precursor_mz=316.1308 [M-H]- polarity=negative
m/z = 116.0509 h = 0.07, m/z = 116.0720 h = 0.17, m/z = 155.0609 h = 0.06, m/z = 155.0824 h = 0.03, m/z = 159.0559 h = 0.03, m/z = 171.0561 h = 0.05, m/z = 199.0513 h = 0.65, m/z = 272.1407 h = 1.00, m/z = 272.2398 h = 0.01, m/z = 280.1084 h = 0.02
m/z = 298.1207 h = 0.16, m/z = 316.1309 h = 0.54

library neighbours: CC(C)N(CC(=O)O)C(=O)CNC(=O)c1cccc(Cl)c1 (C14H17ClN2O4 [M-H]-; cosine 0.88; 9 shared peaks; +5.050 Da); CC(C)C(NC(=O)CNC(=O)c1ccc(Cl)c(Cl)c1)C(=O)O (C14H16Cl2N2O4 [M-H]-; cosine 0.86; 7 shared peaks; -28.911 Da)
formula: C16H19N3O4
precursor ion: C16H18N3O4-
fragments: 298.1207 C16H16N3O3-; 272.1407 C15H18N3O2-; 199.0513 C11H7N2O2-; 116.0720 C5H10NO2-; 116.0509 C8H6N-
smiles: CC(C)N(CC(=O)O)C(=O)CNC(=O)c1cc2ccccc2[nH]1
name: 2-{2-[(1H-indol-2-yl)formamido]-N-(propan-2-yl)acetamido}acetic acid
instrument: Bruker timsTOF Pro 2
collision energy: 20 eV
ccs: 175.0
